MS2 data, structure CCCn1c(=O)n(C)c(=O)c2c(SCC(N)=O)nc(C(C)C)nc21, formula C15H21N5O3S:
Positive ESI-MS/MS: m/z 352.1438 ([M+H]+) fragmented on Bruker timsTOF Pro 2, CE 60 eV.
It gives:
98.0059|247 109.9699|999 120.0196|380 123.0017|193 138.9968|517 162.0668|189 166.0076|591 177.0416|551 208.0545|220 221.1039|184 [C10H13N4O2+] 251.0600|240 [C10H11N4O2S+] 265.0761|869 [C11H13N4O2S+]
Collision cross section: 180.6
